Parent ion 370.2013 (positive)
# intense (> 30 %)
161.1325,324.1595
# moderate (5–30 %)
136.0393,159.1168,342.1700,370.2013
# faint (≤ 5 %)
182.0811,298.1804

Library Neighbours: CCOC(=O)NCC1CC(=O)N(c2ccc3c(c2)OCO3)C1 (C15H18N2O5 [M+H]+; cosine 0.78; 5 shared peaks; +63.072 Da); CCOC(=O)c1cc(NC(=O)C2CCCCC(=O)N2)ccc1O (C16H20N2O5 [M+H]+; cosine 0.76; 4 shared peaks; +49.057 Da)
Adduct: [M+H]+
Candidate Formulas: C22H27NO4 (0.0 ppm), C20H29F2NOS (+0.6 ppm), C16H28N5O3P (+2.8 ppm), C17H27F4NO3 (+3.6 ppm), C13H26F3N7S (+4.8 ppm); 23 CHNOPSFCl formulas within 5 ppm
Formula: C22H27NO4
Fragments: 342.1700 C20H24NO4+; 324.1595 C20H22NO3+; 161.1325 C12H17+; 159.1168 C12H15+; 136.0393 C7H6NO2+
Smiles: C(C)(C)Cc1ccc(C(C)C(=O)Nc2ccc(O)c(C(=O)OCC)c2)cc1
Name: ethyl 2-hydroxy-5-{[2-(4-isobutylphenyl)propanoyl]amino}benzoate
Instrument: Orbitrap ID-X
Collision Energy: 30% (normalized)
